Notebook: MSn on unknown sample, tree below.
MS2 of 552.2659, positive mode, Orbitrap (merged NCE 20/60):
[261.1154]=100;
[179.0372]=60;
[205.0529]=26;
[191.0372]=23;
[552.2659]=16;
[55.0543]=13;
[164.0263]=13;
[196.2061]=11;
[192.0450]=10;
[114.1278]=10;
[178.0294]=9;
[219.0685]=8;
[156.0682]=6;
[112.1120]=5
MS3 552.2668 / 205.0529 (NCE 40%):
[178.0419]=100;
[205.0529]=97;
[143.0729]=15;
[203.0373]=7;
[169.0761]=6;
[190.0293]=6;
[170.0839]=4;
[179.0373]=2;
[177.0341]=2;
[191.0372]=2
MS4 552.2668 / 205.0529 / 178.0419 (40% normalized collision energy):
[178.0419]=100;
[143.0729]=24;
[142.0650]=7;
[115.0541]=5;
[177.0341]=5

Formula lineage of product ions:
C31H40Cl2N5+, minus C20H30ClN3 gives C11H10ClN2+, minus CHN gives C10H9ClN+
Ionized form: [M+H]+
Molecular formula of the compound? C31H39Cl2N5
Annotated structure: CN(CCCCCCNc1ccnc2cc(Cl)ccc12)CCCCCCNc1ccnc2cc(Cl)ccc12
